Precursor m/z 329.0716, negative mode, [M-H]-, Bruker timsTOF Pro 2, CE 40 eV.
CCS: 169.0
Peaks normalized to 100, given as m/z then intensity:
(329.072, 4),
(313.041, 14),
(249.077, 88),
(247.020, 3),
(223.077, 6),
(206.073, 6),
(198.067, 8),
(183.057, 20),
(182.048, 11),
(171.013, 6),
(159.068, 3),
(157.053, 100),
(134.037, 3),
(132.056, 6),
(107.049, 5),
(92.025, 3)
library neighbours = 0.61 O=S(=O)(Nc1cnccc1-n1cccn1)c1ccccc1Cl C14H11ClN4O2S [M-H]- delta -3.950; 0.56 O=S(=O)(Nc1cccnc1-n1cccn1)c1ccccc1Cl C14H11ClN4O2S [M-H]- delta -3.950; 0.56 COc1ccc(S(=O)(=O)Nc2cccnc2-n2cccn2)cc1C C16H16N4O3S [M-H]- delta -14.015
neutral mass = 330.0787
formula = C15H14N4O3S
smiles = COc1ccccc1S(=O)(=O)Nc1cccnc1-n1cccn1
